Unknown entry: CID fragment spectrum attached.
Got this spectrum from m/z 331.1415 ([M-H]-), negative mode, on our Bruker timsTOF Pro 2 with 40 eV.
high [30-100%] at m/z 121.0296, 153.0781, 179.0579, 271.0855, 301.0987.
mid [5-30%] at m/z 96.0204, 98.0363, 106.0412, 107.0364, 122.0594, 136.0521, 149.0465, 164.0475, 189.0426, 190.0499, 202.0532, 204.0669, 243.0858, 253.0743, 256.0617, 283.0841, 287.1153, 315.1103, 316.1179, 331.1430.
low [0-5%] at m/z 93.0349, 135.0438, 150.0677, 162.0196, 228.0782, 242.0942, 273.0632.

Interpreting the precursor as [M-H]- gives M = 331.1415 + 1.0073, i.e. 332.1488 Da.
Within 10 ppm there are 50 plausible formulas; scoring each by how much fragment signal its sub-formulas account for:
C16H20N4O4 +1.0 ppm, 83%
C13H21FN4O5 -2.5 ppm, 70%
C11H21ClN8O2 +3.5 ppm, 68%
C10H21N8O3P +4.1 ppm, 69%
Consensus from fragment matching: C16H20N4O4 (+1.0 ppm error, RDBE 9).
Which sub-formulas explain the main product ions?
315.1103 C15H15N4O4-, loss of CH4
287.1153 C14H15N4O3-, loss of C2H4O
271.0855 C13H11N4O3-, loss of C3H8O
179.0579 C7H7N4O2-, loss of C9H12O2
153.0781 C6H9N4O-, loss of C10H10O3
136.0521 C6H6N3O-, loss of C10H13NO3
96.0204 C3H2N3O-, loss of C13H17NO3
Suggested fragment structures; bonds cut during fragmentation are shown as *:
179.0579 *C(=O)NC1CCOC1c1ncn[nH]1
153.0781 *NC1CCOC1c1ncn[nH]1
136.0521 *C1CCOC1c1ncn[nH]1
96.0204 *OC(*)c1ncn[nH]1
Verdict: COc1ccc(C(=O)NC2CCOC2c2ncn[nH]2)c(C)c1OC (formula C16H20N4O4).
